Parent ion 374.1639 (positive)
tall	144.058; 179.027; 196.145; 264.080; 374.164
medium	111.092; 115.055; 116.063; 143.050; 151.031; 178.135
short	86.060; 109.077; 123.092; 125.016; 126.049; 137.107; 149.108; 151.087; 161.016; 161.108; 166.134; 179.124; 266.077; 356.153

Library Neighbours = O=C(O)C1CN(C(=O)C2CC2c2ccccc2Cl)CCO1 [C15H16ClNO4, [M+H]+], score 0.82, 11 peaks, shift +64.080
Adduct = [M+H]+
Formula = C20H24ClN3O2
Fragments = 264.080 C14H15ClNO2+, 196.145 C10H18N3O+, 179.027 C10H8ClO+, 178.135 C10H16N3+, 143.050 C10H7O+, 116.063 C9H8+, 115.055 C9H7+, 111.092 C6H11N2+
Diagnostic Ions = 125.016 = chlorobenzyl
Smiles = Cc1nn(C)c(C)c1C1OCCC1NC(=O)C1CC1c1ccc(Cl)cc1
Instrument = Bruker timsTOF Pro 2
Collision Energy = stepped 20/40/60 eV
Ccs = 198.2
